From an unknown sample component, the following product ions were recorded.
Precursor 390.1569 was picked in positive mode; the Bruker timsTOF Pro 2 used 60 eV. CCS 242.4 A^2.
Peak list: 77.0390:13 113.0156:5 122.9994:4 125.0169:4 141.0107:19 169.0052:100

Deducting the [M+H]+ adduct from the precursor gives 390.1569 - 1.0073 = 389.1496 Da.
There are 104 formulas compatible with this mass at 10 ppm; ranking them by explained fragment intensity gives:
C15H25Cl2N7O -0.4 ppm, 100%
C19H24N3O4P -2.1 ppm, 100%
C20H24ClN3O3 -2.6 ppm, 100%
C15H21F2N5O5 -3.7 ppm, 100%
Candidates C20H24ClN3O3 and C15H25Cl2N7O share identical fragment coverage; final call C20H24ClN3O3 (-2.6 ppm, RDBE 10).
Breaking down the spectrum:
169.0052 C8H6ClO2+, loss of C12H19N3O
141.0107 C7H6ClO+, loss of C13H19N3O2
125.0169 C7H6Cl+, loss of C13H19N3O3; chlorobenzyl
122.9994 C7H4Cl+, loss of C13H21N3O3
113.0156 C6H6Cl+, loss of C14H19N3O3
77.0390 C6H5+, loss of C14H20ClN3O3; phenyl
Our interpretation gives 4-chloro-3-({4-[(3-cyclobutyl-1,2,4-oxadiazol-5-yl)methyl]piperidin-1-yl}methyl)benzoic acid (C20H24ClN3O3): O=C(O)c1ccc(Cl)c(CN2CCC(Cc3nc(C4CCC4)no3)CC2)c1
